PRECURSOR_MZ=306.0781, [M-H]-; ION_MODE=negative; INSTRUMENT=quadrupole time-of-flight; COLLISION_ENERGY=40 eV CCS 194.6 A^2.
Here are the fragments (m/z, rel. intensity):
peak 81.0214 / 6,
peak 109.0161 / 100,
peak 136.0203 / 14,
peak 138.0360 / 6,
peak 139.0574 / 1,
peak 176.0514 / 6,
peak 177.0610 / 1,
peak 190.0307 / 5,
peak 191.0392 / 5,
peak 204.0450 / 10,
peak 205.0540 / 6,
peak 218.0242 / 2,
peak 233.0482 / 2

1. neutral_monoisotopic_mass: 307.0856
2. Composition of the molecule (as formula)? C15H14FNO5
3. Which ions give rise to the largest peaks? 176.0514 C10H7FNO-; 138.0360 C7H5FNO-; 136.0203 C7H3FNO-
4. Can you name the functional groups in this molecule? carboxylic acid; amide; benzene ring; furan; aryl fluoride
5. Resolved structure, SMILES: CCOc1ccc(CNC(=O)c2ccc(C(=O)O)o2)cc1F
